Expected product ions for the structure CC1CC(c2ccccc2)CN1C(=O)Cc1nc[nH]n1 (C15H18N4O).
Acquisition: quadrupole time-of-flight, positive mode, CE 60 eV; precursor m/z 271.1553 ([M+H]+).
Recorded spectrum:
m/z intensity
82.0408 100.0
91.0550 87.6
103.0548 31.0
105.0706 17.1
110.0356 28.5
115.0549 34.2
117.0706 24.0
120.0815 18.0
